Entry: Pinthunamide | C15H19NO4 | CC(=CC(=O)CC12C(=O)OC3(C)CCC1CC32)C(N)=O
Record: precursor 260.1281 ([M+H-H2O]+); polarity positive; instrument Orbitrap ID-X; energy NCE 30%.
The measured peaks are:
93.0700:12[C7H9+] 96.0445:17[C5H6NO+] 105.0700:15[C8H9+] 120.0446:17[C7H6NO+] 122.0603:12[C7H8NO+] 146.0602:13 148.0395:13[C8H6NO2+] 162.0553:13 166.0503:100[C8H8NO3+] 169.1017:15[C13H13+] 174.0555:17[C10H8NO2+] 192.0659:33[C10H10NO3+] 197.0965:24[C14H13O+] 214.1233:39[C14H16NO+] 242.1181:31[C15H16NO2+] 260.1287:31[C15H18NO3+]
